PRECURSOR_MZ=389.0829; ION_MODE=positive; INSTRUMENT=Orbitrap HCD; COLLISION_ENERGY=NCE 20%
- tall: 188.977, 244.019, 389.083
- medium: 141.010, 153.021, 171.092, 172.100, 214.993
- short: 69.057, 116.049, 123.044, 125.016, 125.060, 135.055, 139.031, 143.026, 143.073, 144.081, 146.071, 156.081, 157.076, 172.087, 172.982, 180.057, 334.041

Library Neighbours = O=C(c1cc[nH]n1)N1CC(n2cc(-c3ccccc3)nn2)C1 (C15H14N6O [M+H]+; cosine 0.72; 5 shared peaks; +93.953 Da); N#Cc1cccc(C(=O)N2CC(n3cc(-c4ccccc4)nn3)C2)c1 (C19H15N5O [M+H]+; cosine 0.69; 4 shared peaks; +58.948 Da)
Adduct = [M+H]+
Formula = C18H17ClN4O2S
Smiles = Cc1ccc(Cl)cc1S(=O)(=O)N1CC(n2cc(-c3ccccc3)nn2)C1
